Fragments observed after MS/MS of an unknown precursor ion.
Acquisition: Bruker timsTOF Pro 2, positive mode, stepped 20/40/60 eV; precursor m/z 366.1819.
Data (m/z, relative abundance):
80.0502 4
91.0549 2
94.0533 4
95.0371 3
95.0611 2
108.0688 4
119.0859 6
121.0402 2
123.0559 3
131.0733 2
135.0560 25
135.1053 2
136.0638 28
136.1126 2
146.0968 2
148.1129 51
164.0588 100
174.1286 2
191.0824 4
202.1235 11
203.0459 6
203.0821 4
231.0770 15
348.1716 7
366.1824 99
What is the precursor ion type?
[M+H]+
Formula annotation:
C21H23N3O3
Q: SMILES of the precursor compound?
Cc1cc(C)c(N2CCC(Nc3ccc4c(c3)OCC(=O)N4)C2=O)c(C)c1
